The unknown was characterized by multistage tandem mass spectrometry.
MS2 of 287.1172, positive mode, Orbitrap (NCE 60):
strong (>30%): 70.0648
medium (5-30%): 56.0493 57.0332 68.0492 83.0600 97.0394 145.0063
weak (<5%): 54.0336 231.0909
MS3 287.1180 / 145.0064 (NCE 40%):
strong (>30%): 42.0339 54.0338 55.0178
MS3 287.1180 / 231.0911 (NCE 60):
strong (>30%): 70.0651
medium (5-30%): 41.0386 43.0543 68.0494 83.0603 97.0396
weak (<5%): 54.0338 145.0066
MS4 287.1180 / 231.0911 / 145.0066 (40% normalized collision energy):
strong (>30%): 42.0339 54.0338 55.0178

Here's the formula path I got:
C11H19N4O3S+, minus C7H14N2O gives C4H5N2O2S+
C11H19N4O3S+, minus C3H4O gives C8H15N4O2S+, minus C4H10N2 gives C4H5N2O2S+
Q: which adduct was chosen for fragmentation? [M+H]+. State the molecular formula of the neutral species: C11H18N4O3S. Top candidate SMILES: Cn1nccc1S(=O)(=O)NC1CCN(C(=O)CC)C1.
